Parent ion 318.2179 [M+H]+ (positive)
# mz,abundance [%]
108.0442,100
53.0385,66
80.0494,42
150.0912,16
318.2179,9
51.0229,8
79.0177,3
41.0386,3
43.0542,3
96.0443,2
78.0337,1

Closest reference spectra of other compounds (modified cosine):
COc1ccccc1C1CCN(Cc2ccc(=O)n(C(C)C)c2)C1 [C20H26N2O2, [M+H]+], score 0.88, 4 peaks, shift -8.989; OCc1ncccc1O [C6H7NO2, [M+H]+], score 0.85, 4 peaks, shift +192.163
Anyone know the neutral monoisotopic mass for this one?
317.2103
Anyone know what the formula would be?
C18H27N3O2
Assigned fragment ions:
150.0912 C9H12NO+, 108.0442 C6H6NO+, 80.0494 C5H6N+, 53.0385 C4H5+, 51.0229 C4H3+
Give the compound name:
N-{1-[(6-PROPOXYPYRIDIN-3-YL)METHYL]PYRROLIDIN-3-YL}CYCLOBUTANECARBOXAMIDE
What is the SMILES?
CCCOc1ccc(CN2CCC(NC(=O)C3CCC3)C2)cn1
Instrument:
Orbitrap ID-X, MSn scans merged into one pseudo-MS2
Energy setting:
merged NCE 20/30/40/60
